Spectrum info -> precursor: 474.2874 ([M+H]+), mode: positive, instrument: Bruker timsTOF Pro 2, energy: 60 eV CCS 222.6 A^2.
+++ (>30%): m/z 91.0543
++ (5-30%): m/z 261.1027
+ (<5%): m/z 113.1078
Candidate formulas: C23H38F3N5S (+0.3 ppm), C16H38F2N9O3P (-0.4 ppm), C28H35N5O2 (+2.2 ppm); 93 CHNOPSFCl formulas within 10 ppm. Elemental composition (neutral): C28H35N5O2. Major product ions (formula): 261.1027 C17H13N2O+; 91.0543 C7H7+. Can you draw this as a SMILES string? CC(C)(C)NC(=O)CN1CCCN(C(=O)c2cn(Cc3ccccc3)nc2-c2ccccc2)CC1.
